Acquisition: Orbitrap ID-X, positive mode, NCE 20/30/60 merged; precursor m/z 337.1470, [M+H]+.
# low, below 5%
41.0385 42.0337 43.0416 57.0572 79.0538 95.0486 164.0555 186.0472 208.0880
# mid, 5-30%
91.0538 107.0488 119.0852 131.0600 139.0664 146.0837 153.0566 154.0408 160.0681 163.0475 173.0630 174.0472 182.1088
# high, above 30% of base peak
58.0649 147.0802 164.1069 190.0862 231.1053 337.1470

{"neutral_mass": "336.1398", "candidate_formulas": "C16H18F2N4O2 (-0.2 ppm), C18H22ClFN2O (-2.2 ppm), C13H19F3N4O3 (-3.6 ppm); 29 CHNOPSFCl formulas within 5 ppm", "formula": "C16H18F2N4O2", "fragments": "231.1053 C9H13F2N4O+, 190.0862 C11H12NO2+, 164.1069 C10H14NO+, 147.0802 C10H11O+, 58.0649 C3H8N+", "smiles": "CC1COc2ccccc2CN1C(=O)Nc1ccn(CC(F)F)n1", "name": "N-[1-(2,2-difluoroethyl)-1H-pyrazol-3-yl]-3-methyl-2,3,4,5-tetrahydro-1,4-benzoxazepine-4-carboxamide"}
